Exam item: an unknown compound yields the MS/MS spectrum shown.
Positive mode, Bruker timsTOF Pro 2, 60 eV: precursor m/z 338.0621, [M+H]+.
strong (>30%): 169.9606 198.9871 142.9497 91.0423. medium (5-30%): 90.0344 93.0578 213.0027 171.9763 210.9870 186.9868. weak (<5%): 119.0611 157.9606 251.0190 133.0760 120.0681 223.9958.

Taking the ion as [M+H]+, the neutral mass is 338.0621 - 1.0073 = 337.0548 Da.
Allowing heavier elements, C13H16BrN5O fits at +3.0 ppm (RDBE 8).
Subformula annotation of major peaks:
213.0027 C8H10BrN2+, loss of C5H7N3O
210.9870 C8H8BrN2+, loss of C5H9N3O
198.9871 C7H8BrN2+, loss of C6H9N3O
186.9868 C6H8BrN2+, loss of C7H9N3O
171.9763 C6H7BrN+, loss of C7H10N4O
169.9606 C6H5BrN+, loss of C7H12N4O
93.0578 C6H7N+, loss of C7H10BrN4O
91.0423 C6H5N+, loss of C7H12BrN4O
90.0344 C6H4N+, loss of C7H13BrN4O
Fragment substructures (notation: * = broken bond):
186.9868 *N(*)c1cc(C)c(Br)cn1
171.9763 *c1cc(C)c(Br)cn1
169.9606 *c1cc(C)c(Br)cn1
93.0578 *c1cc(C)c(*)cn1
All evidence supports C13H16BrN5O with the connectivity Cc1cc(N2CCC(O)(Cn3ccnn3)C2)ncc1Br.
